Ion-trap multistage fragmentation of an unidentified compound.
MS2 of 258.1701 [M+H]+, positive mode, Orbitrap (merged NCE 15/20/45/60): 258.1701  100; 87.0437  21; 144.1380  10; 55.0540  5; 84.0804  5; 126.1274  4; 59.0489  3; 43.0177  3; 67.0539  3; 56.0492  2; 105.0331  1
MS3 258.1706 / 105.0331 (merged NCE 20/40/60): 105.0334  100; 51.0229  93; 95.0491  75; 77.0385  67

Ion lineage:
C13H24NO4+, minus C6H19NO3 gives C7H5O+
{"formula": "C13H23NO4", "smiles": "CCC1(CO)CCN(C(=O)C2COCCO2)CC1"}
